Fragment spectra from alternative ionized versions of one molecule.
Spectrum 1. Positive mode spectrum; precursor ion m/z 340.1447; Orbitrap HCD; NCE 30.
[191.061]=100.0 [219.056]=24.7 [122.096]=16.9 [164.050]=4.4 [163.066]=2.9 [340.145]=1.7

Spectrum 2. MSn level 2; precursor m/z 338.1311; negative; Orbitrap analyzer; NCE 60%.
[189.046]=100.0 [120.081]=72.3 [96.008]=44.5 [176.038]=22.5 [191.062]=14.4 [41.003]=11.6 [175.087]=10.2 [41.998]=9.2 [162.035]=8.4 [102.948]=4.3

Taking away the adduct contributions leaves 339.1374 from 340.1447 as [M+H]+, 339.1384 from 338.1311 as [M-H]-.
Formula: C19H18FN3O2
Fragments: from the [M+H]+ precursor, 219.056 C11H8FN2O2+; 191.061 C10H8FN2O+; 122.096 C8H12N+
Name: N-(2,5-DIMETHYLPHENYL)-2-[3-(4-FLUOROPHENYL)-5-OXO-2,5-DIHYDRO-1H-PYRAZOL-1-YL]ACETAMIDE
Smiles: Cc1ccc(C)c(NC(=O)Cn2[nH]c(-c3ccc(F)cc3)cc2=O)c1
